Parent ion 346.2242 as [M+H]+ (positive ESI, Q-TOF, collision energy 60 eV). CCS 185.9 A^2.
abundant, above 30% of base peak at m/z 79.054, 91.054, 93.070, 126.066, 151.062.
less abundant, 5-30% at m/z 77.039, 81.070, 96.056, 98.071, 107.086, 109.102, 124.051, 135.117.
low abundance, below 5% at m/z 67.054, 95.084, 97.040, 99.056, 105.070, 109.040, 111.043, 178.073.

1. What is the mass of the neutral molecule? 345.2165
2. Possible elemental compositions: C18H27N5O2 (+1.3 ppm), C17H32ClN3O2 (-4.0 ppm), C17H31NO6 (+5.2 ppm), C15H31N5O2S (-8.5 ppm), C10H28FN7O5 (+9.6 ppm); 19 CHNOPSFCl formulas within 10 ppm
3. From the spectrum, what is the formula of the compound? C18H27N5O2
4. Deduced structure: CN(Cc1nnc2c(=O)n(C)ccn12)C(=O)CCCC1CCCCC1
